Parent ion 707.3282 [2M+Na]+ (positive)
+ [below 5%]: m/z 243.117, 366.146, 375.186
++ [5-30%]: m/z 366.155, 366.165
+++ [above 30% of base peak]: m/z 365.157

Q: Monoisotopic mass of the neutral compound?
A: 342.1692
Q: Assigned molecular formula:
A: C18H22N4O3
Q: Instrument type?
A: Bruker timsTOF Pro 2
Q: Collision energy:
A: 60 eV
Q: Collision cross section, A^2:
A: 258.6
